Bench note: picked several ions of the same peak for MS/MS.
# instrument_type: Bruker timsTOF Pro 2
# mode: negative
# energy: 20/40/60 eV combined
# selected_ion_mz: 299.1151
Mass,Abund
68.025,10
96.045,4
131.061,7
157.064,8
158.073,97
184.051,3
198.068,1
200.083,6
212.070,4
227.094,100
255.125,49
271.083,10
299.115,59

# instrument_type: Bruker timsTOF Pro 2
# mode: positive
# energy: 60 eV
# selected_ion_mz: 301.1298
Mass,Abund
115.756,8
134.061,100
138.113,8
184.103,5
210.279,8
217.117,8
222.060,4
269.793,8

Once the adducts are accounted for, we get 300.1224 from 299.1151 as [M-H]-, 300.1225 from 301.1298 as [M+H]+.
1. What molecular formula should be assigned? C15H16N4O3
2. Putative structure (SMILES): Cc1cc(C(=O)NC2(C(=O)O)CCC2)ccc1-n1cncn1
